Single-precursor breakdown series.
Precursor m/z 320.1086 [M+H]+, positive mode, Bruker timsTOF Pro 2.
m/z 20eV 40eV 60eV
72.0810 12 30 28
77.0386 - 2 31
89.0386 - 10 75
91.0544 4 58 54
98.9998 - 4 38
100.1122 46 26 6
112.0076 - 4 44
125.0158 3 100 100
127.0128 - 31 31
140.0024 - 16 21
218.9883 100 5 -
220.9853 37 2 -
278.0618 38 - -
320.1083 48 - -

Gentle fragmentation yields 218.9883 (C8H8ClO3S+) as the main ion, while stronger fragmentation makes 125.0158 (C7H6Cl+) the main ion.
Major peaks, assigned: 278.0618 C11H17ClNO3S+; 218.9883 C8H8ClO3S+; 140.0024 C7H5ClO+; 125.0158 C7H6Cl+; 100.1122 C6H14N+; 91.0544 C7H7+; 89.0386 C7H5+; 77.0386 C6H5+. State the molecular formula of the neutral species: C14H22ClNO3S. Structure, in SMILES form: CCCN(CCC)S(=O)(=O)c1cc(Cl)c(C)cc1OC.
